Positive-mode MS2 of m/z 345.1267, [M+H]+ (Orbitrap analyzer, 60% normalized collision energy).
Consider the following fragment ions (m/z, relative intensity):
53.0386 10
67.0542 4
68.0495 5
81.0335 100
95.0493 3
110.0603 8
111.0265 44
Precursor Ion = C18H21N2O3S+
Fragments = 111.0265 C6H7S+, 110.0603 C6H8NO+, 81.0335 C5H5O+, 68.0495 C4H6N+, 53.0386 C4H5+
Formula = C18H20N2O3S
Rdbe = 10
Groups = amide; furan; thiophene
Smiles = Cc1noc(C)c1CC(=O)N(CCc1cccs1)Cc1ccoc1
